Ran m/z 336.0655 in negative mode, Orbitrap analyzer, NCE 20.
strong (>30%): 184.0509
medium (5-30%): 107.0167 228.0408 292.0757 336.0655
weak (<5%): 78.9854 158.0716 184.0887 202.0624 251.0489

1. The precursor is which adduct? [M-H]-
2. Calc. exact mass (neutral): 337.0732
3. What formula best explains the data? C14H15N3O5S
4. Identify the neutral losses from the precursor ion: CO2 (carbon dioxide) to 292.0757
5. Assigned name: 1-[3-(2-methanesulfonylpropanamido)phenyl]-1H-pyrazole-3-carboxylic acid
6. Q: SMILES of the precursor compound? CC(C(=O)Nc1cccc(-n2ccc(C(=O)O)n2)c1)S(C)(=O)=O
